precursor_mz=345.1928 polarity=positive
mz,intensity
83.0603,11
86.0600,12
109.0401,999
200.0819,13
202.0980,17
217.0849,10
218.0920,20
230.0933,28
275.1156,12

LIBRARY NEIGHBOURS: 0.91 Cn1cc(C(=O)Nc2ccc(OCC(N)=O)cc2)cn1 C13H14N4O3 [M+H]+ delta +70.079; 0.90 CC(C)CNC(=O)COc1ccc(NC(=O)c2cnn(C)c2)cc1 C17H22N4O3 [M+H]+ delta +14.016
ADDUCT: [M+H]+
NEUTRAL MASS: 344.1848
CANDIDATE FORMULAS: C10H26ClFN8O2 (+1.1 ppm), C17H32Cl2F2 (+1.8 ppm), C18H24N4O3 (+2.0 ppm); 43 CHNOPSFCl formulas within 10 ppm
FORMULA: C18H24N4O3
FRAGMENTS: 109.0401 C5H5N2O+
SMILES: CC(C)C(C)NC(=O)COc1ccc(NC(=O)c2cnn(C)c2)cc1
INSTRUMENT: Bruker timsTOF Pro 2
COLLISION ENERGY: 40 eV
CCS: 185.8
